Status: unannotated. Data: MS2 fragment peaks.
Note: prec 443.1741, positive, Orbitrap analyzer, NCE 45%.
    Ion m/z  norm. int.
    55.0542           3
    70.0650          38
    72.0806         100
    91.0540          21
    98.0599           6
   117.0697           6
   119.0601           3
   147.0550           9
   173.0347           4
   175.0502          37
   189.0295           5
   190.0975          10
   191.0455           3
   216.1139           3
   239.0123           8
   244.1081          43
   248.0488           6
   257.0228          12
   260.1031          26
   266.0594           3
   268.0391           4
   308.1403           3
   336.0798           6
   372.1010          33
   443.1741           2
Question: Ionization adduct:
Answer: [M+H]+
Question: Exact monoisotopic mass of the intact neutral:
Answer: 442.1675
Question: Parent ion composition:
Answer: C22H27N4O4S+
Question: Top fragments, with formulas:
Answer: 244.1081 C13H14N3O2+; 72.0806 C4H10N+; 70.0650 C4H8N+
Question: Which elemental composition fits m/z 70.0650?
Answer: C4H8N+
Question: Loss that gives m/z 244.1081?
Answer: C9H13NO2S
Question: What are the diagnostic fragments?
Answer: 91.0540 = benzyl/tropylium; 70.0650 = pyrrolinium (proline/pyrrolidine immonium)
Question: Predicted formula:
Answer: C22H26N4O4S
Question: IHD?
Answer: 12
Question: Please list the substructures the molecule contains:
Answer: amide; sulfonamide; benzene ring; pyrrolidine; furan; pyrazole
Question: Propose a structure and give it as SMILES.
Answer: Cc1oc(-c2[nH]ncc2C(=O)N2CCCC2)cc1S(=O)(=O)NCCCc1ccccc1
Question: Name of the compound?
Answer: 2-METHYL-N-(3-PHENYLPROPYL)-5-[4-(PYRROLIDINE-1-CARBONYL)-1H-PYRAZOL-5-YL]FURAN-3-SULFONAMIDE
